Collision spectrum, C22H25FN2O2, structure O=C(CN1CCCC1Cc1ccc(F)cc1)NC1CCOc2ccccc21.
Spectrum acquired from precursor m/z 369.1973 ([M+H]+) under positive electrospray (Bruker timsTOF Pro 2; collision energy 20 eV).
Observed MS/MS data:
```
m_z:369.1983 i:100 id:C22H26FN2O2+
m_z:133.0651 i:74 id:C9H9O+
m_z:237.1404 i:34 id:C13H18FN2O+
m_z:192.1187 i:20 id:C12H15FN+
```
Collision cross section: 188.9
